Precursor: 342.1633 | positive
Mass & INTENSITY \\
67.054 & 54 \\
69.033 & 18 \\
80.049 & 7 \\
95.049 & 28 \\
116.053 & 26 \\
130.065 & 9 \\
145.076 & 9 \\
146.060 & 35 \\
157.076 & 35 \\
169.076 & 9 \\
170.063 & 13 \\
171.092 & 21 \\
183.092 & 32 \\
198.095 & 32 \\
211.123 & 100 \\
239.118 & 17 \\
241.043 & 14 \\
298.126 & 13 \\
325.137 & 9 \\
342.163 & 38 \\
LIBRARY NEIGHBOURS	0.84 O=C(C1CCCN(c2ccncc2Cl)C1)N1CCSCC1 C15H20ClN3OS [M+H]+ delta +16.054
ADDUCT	[M+H]+
CANDIDATE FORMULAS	C19H23N3OS (-0.5 ppm), C13H22F3N3O4 (-0.6 ppm), C16H21F2N3O3 (+2.7 ppm), C13H26Cl2FN5 (+3.2 ppm), C12H20FN9S (+4.1 ppm); 19 CHNOPSFCl formulas within 5 ppm
FORMULA	C19H23N3OS
PRECURSOR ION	C19H24N3OS+
INSTRUMENT	Orbitrap ID-X
COLLISION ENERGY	NCE 60%
